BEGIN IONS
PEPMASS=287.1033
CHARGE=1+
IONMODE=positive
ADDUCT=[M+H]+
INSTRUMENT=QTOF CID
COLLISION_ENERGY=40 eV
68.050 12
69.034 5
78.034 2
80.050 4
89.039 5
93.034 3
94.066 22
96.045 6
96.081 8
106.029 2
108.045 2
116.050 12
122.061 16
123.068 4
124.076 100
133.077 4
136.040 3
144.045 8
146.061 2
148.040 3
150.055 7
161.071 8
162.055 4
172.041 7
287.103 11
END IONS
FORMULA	C15H14N2O4
SMILES	C1Oc2cccc(NC(=O)c3oc(C4CC4)nc3C)c2O1
